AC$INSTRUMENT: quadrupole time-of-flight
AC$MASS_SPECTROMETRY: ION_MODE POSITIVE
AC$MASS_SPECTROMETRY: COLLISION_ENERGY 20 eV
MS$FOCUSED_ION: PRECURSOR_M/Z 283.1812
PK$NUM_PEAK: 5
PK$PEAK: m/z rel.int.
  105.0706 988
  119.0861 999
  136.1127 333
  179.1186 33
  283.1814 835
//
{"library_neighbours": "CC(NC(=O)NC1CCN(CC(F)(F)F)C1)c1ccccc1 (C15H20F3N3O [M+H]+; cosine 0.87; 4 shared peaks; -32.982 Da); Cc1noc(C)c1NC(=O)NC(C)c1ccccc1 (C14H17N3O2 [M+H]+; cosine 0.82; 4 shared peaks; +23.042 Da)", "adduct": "[M+H]+", "candidate_formulas": "C15H23FN2O2 (-1.5 ppm), C18H22N2O (+2.5 ppm), C16H27O2P (-3.3 ppm), C8H23FN8S (-4.0 ppm), C13H22F4N2 (+7.1 ppm); 14 CHNOPSFCl formulas within 10 ppm", "formula": "C18H22N2O", "fragments": "179.1186 C10H15N2O+, 136.1127 C9H14N+, 119.0861 C9H11+, 105.0706 C8H9+", "smiles": "Cc1ccc(CNC(=O)NCCc2ccccc2C)cc1"}
